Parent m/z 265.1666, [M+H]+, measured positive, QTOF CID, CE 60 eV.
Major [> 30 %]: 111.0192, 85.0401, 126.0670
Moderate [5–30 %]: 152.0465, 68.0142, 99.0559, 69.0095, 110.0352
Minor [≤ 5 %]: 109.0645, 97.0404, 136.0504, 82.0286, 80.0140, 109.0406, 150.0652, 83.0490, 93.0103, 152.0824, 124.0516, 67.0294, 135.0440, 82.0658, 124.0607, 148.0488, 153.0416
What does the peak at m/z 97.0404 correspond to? C4H5N2O+
From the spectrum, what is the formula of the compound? C13H20N4O2
Molecular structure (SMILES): CCCN(CC1CC1)C(=O)Nc1cc(OC)ncn1
